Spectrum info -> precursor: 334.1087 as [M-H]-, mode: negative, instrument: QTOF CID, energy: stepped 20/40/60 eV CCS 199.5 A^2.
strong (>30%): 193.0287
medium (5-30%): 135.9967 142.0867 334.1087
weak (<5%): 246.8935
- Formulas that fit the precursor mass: C17H18FNO5 (-2.8 ppm), C15H18ClN5O2 (+3.2 ppm), C18H14FN5O (-6.7 ppm); 68 CHNOPSFCl formulas within 10 ppm
- Formula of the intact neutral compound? C15H18ClN5O2
- Proposed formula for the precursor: C15H17ClN5O2-
- Can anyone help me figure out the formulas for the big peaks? 193.0287 C8H6ClN4-, 142.0867 C7H12NO2-
- Functional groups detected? amide; benzene ring; aryl chloride
- Report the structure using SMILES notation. CC1(C)CC(NC(=O)Cn2nnc(-c3ccc(Cl)cc3)n2)CO1
- Name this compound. 2-[5-(4-chlorophenyl)-2H-1,2,3,4-tetrazol-2-yl]-N-(5,5-dimethyloxolan-3-yl)acetamide
